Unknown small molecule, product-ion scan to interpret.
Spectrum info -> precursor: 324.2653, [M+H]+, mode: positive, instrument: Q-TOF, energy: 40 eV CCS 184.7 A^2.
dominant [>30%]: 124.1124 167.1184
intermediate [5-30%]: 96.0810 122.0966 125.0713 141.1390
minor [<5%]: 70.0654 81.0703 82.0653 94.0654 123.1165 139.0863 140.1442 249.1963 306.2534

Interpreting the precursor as [M+H]+ gives M = 324.2653 - 1.0073, i.e. 323.2580 Da.
Exam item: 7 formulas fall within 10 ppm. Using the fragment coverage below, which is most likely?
C11H33N9S +0.2 ppm, 6%
C18H33N3O2 +2.3 ppm, 97%
C11H30FN9O +7.1 ppm, 7%
C13H31F2N7 -8.9 ppm, 6%
C16H32F3N3 +9.9 ppm, 6%
The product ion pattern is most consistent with C18H33N3O2 (mass error +2.3 ppm, RDBE 4).
MS2 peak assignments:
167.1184 C9H15N2O+, loss of C9H19NO
141.1390 C8H17N2+, loss of C10H17NO2
125.0713 C6H9N2O+, loss of C12H25NO
124.1124 C8H14N+, loss of C10H20N2O2
122.0966 C8H12N+, loss of C10H22N2O2
96.0810 C6H10N+, loss of C12H24N2O2
82.0653 C5H8N+, loss of C13H26N2O2
Matched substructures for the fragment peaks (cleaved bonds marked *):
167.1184 *C(=O)NC1CCN(CC=C)CC1
141.1390 *NC1CCN(CC=C)CC1
125.0713 *C(=O)NC1CCN(*)CC1
124.1124 *C1CCN(CC=C)CC1
The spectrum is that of 1-(2-cyclohexyl-2-hydroxypropyl)-3-[1-(prop-2-en-1-yl)piperidin-4-yl]urea, C18H33N3O2, SMILES CC(O)(CNC(=O)NC1CCN(CC=C)CC1)C1CCCCC1.
